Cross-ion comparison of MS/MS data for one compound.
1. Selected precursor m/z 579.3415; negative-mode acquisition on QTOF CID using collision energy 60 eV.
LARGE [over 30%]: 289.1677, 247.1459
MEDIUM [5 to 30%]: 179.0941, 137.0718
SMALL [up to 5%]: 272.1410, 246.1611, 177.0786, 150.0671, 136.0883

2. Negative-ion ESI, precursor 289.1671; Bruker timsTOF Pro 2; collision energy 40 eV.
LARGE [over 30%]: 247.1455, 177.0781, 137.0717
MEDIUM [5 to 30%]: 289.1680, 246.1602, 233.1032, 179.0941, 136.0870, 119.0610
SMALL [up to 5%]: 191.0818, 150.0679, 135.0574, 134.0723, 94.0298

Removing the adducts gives 290.1744 from 579.3415 as [2M-H]-; 290.1744 from 289.1671 as [M-H]-.
{"formula": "C15H22N4O2", "fragments": "from the [M-H]- precursor, 233.1032 C11H13N4O2-, 179.0941 C8H11N4O-, 177.0781 C8H9N4O-, 137.0717 C7H9N2O-, 119.0610 C7H7N2-", "smiles": "C=C(C)CC(C)C(=O)N1CCC(c2cc(O)nc(N)n2)C1"}
